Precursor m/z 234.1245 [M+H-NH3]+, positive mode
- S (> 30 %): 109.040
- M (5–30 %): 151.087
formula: C12H18N4O2
fragments: 151.087 C8H11N2O+; 109.040 C5H5N2O+
smiles: Cc1c(C(=O)NC2(C(N)=O)CC2)cnn1C(C)C
instrument: Bruker timsTOF Pro 2
collision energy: 40 eV
ccs: 155.3
